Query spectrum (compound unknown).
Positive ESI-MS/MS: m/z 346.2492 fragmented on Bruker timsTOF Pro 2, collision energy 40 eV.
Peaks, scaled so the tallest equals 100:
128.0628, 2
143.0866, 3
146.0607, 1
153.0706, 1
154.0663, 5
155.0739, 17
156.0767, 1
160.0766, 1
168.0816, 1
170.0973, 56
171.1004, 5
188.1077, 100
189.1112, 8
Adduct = [M+H]+
Formula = C20H31N3O2
Name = 1-(2-methoxyethyl)-2-methyl-4-[5-methyl-2-(pyrrolidin-1-yl)benzoyl]piperazine
Smiles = COCCN1CCN(C(=O)c2cc(C)ccc2N2CCCC2)CC1C
